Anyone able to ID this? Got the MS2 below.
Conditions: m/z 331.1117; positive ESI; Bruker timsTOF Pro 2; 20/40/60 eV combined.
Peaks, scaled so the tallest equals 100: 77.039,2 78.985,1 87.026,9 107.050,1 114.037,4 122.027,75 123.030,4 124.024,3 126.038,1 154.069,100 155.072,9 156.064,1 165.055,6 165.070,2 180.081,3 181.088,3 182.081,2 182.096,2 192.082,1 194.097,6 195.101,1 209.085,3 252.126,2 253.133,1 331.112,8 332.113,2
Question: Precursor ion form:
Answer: [M+H]+
Question: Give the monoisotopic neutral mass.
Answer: 330.1038
Question: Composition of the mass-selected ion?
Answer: C17H19N2O3S+
Question: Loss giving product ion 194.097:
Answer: C3H7NO3S
Question: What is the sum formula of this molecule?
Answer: C17H18N2O3S
Question: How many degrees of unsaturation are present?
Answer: 10
Question: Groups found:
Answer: amide; sulfonamide; benzene ring
Question: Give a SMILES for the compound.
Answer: CN(CC(=O)Nc1ccc2c(c1)Cc1ccccc1-2)S(C)(=O)=O
